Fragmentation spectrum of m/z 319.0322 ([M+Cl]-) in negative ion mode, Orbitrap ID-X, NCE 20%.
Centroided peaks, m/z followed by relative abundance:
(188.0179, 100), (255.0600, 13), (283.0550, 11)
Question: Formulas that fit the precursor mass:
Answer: C12H13FN2O3S (-1.0 ppm), C6H12F4N2O6 (-1.2 ppm), C20H9FO (-3.3 ppm); 21 CHNOPSFCl formulas within 5 ppm
Question: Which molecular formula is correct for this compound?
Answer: C12H13FN2O3S
Question: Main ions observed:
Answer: 283.0550 C12H12FN2O3S-, 255.0600 C11H12FN2O2S-
Question: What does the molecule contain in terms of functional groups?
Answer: sulfonamide; benzene ring; aryl fluoride
Question: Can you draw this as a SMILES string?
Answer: Cc1c(F)cccc1S(=O)(=O)NCCc1cnoc1
